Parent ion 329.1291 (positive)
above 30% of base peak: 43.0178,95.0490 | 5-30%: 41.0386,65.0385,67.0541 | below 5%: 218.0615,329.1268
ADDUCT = [M+H]+
CANDIDATE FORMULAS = C10H18F6N2O3 (-1.0 ppm), C18H17FN2O3 (-1.5 ppm), C18H20ClF3 (+3.8 ppm), C11H23ClFN4O2P (-3.9 ppm); 32 CHNOPSFCl formulas within 5 ppm
FORMULA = C18H17FN2O3
FRAGMENTS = 95.0490 C6H7O+; 67.0541 C5H7+; 65.0385 C5H5+; 43.0178 C2H3O+; 41.0386 C3H5+
NAME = 3-[3-(4-FLUOROPHENYL)-1,2-OXAZOL-4-YL]-N-[(5-METHYLFURAN-2-YL)METHYL]PROPANAMIDE
SMILES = Cc1ccc(CNC(=O)CCc2conc2-c2ccc(F)cc2)o1
INSTRUMENT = Orbitrap ID-X, MSn scans merged into one pseudo-MS2
COLLISION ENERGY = stepped or merged NCE 15/20/40/60
